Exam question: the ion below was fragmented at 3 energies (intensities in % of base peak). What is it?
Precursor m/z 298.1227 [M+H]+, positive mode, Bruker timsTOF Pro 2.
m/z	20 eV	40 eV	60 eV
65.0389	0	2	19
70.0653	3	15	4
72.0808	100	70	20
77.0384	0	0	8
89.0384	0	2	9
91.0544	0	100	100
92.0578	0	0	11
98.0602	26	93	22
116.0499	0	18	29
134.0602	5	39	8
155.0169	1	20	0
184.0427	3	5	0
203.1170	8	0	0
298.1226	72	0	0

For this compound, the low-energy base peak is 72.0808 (C4H10N+) and the high-energy base peak is 91.0544 (C7H7+).
{"fragments": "155.0169 C7H7O2S+; 134.0602 C8H8NO+; 116.0499 C8H6N+; 98.0602 C5H8NO+; 91.0544 C7H7+; 72.0808 C4H10N+; 70.0653 C4H8N+", "formula": "C13H19N3O3S", "smiles": "CNS(=O)(=O)c1cccc(CNC(=O)N2CCCC2)c1"}
